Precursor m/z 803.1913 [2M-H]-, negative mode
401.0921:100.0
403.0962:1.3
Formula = C18H18N4O5S
Rdbe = 12
Instrument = Bruker timsTOF Pro 2
Collision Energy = 20 eV
Ccs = 254.7
